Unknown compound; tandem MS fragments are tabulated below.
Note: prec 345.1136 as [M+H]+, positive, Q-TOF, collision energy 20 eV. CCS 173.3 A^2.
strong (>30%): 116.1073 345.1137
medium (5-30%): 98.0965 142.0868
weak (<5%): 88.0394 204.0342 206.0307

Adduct [M+H]+ -> M = 345.1136 - 1.0073 = 344.1063 Da
Elemental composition C16H22Cl2N2O2 (+1.4 ppm, RDBE 6), picked from 92 formulas within 10 ppm.
Candidate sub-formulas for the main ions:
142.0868 C7H12NO2+, loss of C9H11Cl2N
116.1073 C6H14NO+, loss of C10H9Cl2NO
98.0965 C6H12N+, loss of C10H11Cl2NO2
Identified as O=C(NCCCc1ccc(Cl)cc1Cl)N1CCCC(CO)C1 (molecular formula C16H22Cl2N2O2).
